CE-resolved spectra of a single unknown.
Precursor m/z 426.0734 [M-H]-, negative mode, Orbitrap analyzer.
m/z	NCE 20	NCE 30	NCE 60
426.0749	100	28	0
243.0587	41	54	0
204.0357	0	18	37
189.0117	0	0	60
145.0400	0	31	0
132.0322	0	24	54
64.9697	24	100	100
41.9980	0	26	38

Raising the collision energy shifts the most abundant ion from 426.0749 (C21H14F2N3O3S-) to 64.9697 (HO2S-).
Write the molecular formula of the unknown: C21H15F2N3O3S. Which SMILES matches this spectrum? c1ccc(S(=O)(=O)NCc2ccc(F)cc2)c(-c2nc(-c3ccc(F)cc3)no2)c1. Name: 2-[3-(4-FLUOROPHENYL)-1,2,4-OXADIAZOL-5-YL]-N-[(4-FLUOROPHENYL)METHYL]BENZENE-1-SULFONAMIDE.
